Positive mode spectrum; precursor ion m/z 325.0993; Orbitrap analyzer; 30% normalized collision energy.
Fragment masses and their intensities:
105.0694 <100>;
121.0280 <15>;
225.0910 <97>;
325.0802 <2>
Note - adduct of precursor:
[M+H]+
Which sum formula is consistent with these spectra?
C18H16N2O2S
Ion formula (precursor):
C18H17N2O2S+
Structure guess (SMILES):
O=C(Nc1nccs1)c1ccc(OCCc2ccccc2)cc1
